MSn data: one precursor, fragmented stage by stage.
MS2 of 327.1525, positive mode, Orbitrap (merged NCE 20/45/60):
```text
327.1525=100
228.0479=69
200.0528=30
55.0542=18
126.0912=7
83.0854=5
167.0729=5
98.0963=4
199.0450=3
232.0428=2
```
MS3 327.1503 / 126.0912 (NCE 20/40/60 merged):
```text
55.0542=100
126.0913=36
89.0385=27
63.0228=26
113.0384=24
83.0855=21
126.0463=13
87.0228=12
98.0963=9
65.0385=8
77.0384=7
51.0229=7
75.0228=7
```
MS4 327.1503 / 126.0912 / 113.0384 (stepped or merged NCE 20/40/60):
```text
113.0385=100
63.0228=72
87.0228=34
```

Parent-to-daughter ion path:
C19H23N2OS+, minus C12H11NS gives C7H12NO+
ADDUCT: [M+H]+
FORMULA: C19H22N2OS
SMILES: O=C(c1ccc(-c2csc(C3CC3)n2)cc1)N1CCCCCC1
NAME: 1-[4-(2-CYCLOPROPYL-1,3-THIAZOL-4-YL)BENZOYL]AZEPANE
